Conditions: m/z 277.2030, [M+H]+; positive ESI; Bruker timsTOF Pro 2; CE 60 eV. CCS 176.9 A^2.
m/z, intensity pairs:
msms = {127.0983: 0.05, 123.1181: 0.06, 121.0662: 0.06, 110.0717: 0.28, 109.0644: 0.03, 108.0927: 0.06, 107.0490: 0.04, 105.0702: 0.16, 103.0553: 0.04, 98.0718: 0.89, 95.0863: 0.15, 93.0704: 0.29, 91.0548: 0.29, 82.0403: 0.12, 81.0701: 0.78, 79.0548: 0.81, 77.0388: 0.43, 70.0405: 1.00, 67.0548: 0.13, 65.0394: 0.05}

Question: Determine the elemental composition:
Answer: C15H24N4O
Question: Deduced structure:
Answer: CCn1cnnc1CNC(=O)C1C(C=C(C)C)C1(C)C
Question: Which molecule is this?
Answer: N-[(4-ethyl-4H-1,2,4-triazol-3-yl)methyl]-2,2-dimethyl-3-(2-methylprop-1-en-1-yl)cyclopropane-1-carboxamide
